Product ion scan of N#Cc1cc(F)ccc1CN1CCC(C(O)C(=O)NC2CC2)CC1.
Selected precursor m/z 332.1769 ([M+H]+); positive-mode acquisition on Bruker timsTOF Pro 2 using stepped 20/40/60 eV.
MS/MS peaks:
MZ        rel_int
-------------------
107.030   0.07
134.041   0.62
136.057   0.06
163.067   0.02
215.099   0.04
247.125   0.63
275.120   0.09
332.178   1.00
CCS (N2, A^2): 175.7
